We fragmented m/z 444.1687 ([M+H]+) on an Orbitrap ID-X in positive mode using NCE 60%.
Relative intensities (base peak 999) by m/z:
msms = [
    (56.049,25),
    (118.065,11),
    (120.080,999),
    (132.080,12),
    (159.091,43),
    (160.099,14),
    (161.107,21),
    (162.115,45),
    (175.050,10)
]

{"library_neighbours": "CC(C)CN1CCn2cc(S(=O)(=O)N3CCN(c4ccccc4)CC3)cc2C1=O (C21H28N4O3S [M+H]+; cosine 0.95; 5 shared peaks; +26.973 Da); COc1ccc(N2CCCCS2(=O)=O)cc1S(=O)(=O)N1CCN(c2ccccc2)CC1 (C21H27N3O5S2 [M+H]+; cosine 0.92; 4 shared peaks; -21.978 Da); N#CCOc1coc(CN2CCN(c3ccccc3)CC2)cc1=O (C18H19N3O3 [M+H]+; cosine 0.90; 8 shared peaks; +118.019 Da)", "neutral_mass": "443.1627", "candidate_formulas": "C20H29NO8S (+0.1 ppm), C16H26ClN9O2S (-1.0 ppm), C15H30ClN5O6S (+2.0 ppm), C12H29Cl2F2N7O4 (-2.7 ppm), C21H25N5O4S (-2.9 ppm); 95 CHNOPSFCl formulas within 5 ppm", "formula": "C21H25N5O4S", "precursor_ion": "C21H26N5O4S+", "groups": "amide, aniline nitrogen, sulfonamide, benzene ring, piperazine, furan, pyrazole", "smiles": "N1(c2ccccc2)CCN(S(=O)(=O)c2cc(-c3[nH]ncc3C(=O)N(C)C)oc2C)CC1", "name": "N,N-DIMETHYL-5-{5-METHYL-4-[(4-PHENYLPIPERAZIN-1-YL)SULFONYL]FURAN-2-YL}-1H-PYRAZOLE-4-CARBOXAMIDE"}
